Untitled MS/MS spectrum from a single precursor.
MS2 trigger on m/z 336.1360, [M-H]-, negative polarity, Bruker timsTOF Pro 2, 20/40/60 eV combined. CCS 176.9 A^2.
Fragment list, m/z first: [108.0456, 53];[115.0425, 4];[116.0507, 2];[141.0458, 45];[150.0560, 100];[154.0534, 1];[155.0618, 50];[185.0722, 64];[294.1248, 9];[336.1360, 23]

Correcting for [M-H]-, the parent compound comes out at 336.1360 + 1.0073 = 337.1433 Da.
Formula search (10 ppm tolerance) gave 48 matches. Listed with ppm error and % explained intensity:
C16H20FN3O4 -1.5 ppm, 97%
C19H19N3O3 +1.9 ppm, 100%
C13H20N7O2P +4.9 ppm, 100%
C12H16FN9O2 +6.5 ppm, 100%
Tied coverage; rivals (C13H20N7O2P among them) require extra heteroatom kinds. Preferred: C19H19N3O3, +1.9 ppm, RDBE 12.
The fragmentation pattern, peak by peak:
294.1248 C17H16N3O2-, loss of ketene (C2H2O)
185.0722 C11H9N2O-, loss of C8H9NO2
155.0618 C10H7N2-, loss of C9H11NO3
150.0560 C8H8NO2-, loss of C11H10N2O
141.0458 C9H5N2-, loss of C10H13NO3
115.0425 C8H5N-, loss of C11H13N2O3
108.0456 C6H6NO-, loss of C13H12N2O2
Bond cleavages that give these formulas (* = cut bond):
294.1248 *Nc1cccc(OCCNC(=O)c2ccc3cc[nH]c3c2)c1
185.0722 *CCNC(=O)c1ccc2cc[nH]c2c1
150.0560 *Oc1cccc(NC(C)=O)c1
115.0425 *c1ccc2cc[nH]c2c1
So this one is N-[2-(3-acetamidophenoxy)ethyl]-1H-indole-6-carboxamide, C19H19N3O3, with SMILES c1(NC(C)=O)cccc(OCCNC(=O)c2ccc3cc[nH]c3c2)c1.
